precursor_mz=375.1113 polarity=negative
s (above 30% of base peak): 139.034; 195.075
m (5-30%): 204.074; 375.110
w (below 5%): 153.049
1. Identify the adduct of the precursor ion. [M-H]-
2. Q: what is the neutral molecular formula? C15H19F3N4O2S
3. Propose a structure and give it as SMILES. Cc1cc(C)nc(SCC(=O)N2CCCC2C(=O)NCC(F)(F)F)n1
4. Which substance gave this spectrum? 1-{2-[(4,6-dimethylpyrimidin-2-yl)sulfanyl]acetyl}-N-(2,2,2-trifluoroethyl)pyrrolidine-2-carboxamide
5. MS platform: Bruker timsTOF Pro 2
6. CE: 20 eV
7. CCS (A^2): 184.3
